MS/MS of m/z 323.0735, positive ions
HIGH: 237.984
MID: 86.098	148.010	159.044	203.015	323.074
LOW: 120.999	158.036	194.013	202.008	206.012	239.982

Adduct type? [M+H]+. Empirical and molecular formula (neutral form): C14H15ClN4OS. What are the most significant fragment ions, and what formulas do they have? 237.984 C9H5ClN3OS+; 202.008 C9H4N3OS+; 86.098 C5H12N+. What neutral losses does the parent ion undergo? C5H11N (piperidine) to 237.984. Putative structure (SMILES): O=C(Nc1cnc(-c2ccc(Cl)s2)nc1)N1CCCCC1. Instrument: Bruker timsTOF Pro 2. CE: 20/40/60 eV combined. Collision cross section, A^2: 179.2.
